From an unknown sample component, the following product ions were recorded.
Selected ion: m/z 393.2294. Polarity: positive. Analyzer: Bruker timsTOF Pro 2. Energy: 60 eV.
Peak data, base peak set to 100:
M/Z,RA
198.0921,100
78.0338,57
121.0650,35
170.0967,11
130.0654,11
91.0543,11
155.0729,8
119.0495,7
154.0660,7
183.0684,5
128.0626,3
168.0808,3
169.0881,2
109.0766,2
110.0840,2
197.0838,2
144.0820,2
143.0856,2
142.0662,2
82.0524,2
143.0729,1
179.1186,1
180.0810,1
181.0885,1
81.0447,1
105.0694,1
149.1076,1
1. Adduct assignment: [M+H]+
2. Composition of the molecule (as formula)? C23H28N4O2
3. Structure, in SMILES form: CCn1ccnc1C1OCCCC1NCc1ccc(Oc2cccnc2)c(C)c1
